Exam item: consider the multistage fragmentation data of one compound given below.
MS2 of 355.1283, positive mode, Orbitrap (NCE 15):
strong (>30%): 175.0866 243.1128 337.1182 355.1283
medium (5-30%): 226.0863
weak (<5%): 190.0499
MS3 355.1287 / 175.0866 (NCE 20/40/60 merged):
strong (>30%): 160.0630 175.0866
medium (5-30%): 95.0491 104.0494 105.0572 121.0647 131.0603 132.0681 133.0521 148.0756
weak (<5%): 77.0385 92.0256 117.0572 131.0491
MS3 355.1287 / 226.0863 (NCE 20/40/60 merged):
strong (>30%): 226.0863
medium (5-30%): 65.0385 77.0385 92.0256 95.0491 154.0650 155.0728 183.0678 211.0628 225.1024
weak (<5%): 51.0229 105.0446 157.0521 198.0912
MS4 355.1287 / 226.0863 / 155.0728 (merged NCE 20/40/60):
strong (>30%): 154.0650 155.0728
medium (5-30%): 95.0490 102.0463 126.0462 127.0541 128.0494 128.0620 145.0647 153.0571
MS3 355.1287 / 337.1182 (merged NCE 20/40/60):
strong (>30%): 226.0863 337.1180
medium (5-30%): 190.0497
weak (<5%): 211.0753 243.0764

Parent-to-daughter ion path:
C19H19N2O5+, minus C9H8O4 gives C10H11N2O+
C19H19N2O5+, minus C5H7NO3 gives C14H12NO2+
C19H19N2O5+, minus H2O gives C19H17N2O4+
Which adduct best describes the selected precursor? [M+H]+
Which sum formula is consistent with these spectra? C19H18N2O5
In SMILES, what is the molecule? COc1ccc(C2=NN(C(=O)C3CC3C(=O)O)C(c3ccco3)C2)cc1
